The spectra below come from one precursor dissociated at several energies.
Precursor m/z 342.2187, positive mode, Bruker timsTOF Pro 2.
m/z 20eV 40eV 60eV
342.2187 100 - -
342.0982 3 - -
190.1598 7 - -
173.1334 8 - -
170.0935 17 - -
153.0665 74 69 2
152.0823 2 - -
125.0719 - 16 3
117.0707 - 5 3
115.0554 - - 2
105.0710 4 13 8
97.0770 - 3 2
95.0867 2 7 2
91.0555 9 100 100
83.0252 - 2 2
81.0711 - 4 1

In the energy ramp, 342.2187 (C20H28N3O2+) starts as the base peak and 91.0555 (C7H7+) ends as it.
1. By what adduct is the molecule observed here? [M+H]+
2. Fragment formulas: 170.0935 C7H12N3O2+, 153.0665 C7H9N2O2+, 125.0719 C6H9N2O+, 105.0710 C8H9+, 91.0555 C7H7+
3. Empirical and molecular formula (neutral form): C20H27N3O2
4. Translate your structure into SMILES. Cc1noc(CCCC(=O)NC2CCCCC2Cc2ccccc2)n1
